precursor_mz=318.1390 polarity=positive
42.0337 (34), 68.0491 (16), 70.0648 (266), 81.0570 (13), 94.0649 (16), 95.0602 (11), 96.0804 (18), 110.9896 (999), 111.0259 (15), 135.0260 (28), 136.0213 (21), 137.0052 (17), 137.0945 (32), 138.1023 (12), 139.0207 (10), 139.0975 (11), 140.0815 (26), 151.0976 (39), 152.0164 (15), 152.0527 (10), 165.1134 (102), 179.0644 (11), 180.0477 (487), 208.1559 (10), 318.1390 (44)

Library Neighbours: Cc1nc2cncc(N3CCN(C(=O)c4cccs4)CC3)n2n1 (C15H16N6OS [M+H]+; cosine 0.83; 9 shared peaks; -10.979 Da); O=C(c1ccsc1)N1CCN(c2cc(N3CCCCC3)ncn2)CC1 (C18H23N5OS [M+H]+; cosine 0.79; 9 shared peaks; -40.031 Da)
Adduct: [M+H]+
Neutral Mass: 317.1310
Candidate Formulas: C15H19N5OS (+2.2 ppm), C10H14F3N9 (-2.2 ppm), C11H24FNO6S (+2.8 ppm), C14H24ClN3OS (-3.6 ppm); 19 CHNOPSFCl formulas within 5 ppm
Formula: C15H19N5OS
Precursor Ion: C15H20N5OS+
Smiles: c1nnc(N(C)C)cc1N1CCN(C(=O)c2cccs2)CC1
Instrument: Orbitrap ID-X
Collision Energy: NCE 60
